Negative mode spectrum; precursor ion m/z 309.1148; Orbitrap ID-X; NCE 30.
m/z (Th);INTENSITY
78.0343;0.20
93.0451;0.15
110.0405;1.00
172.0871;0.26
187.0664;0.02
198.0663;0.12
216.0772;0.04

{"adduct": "[M-H]-", "candidate_formulas": "C20H14N4 (+0.7 ppm), C14H21F3O2S (+2.1 ppm), C9H16F6N4O (-2.4 ppm), C17H15FN4O (-2.9 ppm); 19 CHNOPSFCl formulas within 5 ppm", "formula": "C17H15FN4O", "fragments": "198.0663 C11H8N3O-, 172.0871 C10H10N3-, 110.0405 C6H5FN-, 93.0451 C5H5N2-, 78.0343 C5H4N-", "smiles": "CCc1c(C(=O)Nc2cccc(F)c2)cnn1-c1ccccn1"}
